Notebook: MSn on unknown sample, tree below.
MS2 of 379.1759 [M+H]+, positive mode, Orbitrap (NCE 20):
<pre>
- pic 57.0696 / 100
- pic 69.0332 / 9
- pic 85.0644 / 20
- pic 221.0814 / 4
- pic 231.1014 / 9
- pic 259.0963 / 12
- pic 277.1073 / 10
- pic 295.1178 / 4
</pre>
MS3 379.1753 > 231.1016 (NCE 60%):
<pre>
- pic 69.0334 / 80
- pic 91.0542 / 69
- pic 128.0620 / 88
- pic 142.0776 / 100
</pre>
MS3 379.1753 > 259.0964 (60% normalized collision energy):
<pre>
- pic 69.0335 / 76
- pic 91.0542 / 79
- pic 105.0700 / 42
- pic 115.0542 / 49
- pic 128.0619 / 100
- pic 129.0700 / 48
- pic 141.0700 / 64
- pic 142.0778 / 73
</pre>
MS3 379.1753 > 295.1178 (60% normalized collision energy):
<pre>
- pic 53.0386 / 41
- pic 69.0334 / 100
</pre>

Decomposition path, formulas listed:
C20H27O7+ -(C6H12O4)-> C14H15O3+
C20H27O7+ -(C5H12O3)-> C15H15O4+
C20H27O7+ -(C5H8O)-> C15H19O6+
Molecular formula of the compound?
C20H26O7
What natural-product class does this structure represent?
Terpenoids; Sesquiterpenoids
Compound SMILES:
C=C1C(=O)OC2C1CC(=O)C(C)C(O)(C(=O)C=CC)C2OC(=O)C(C)CC
Known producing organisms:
Ratibida columnifera
